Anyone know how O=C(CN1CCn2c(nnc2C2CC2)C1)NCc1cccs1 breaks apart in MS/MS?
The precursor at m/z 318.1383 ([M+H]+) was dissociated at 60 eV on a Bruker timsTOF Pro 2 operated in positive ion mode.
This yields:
{"m_z": [68.0504, 96.0564, 97.0112, 107.0606, 109.0640, 110.0717, 122.0715, 124.0871, 133.0767, 135.0669, 136.0873, 149.0830, 163.0981, 164.1055],
 "ab": [7, 2, 100, 3, 2, 4, 19, 3, 2, 3, 9, 12, 9, 5]}
Collision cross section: 171.5
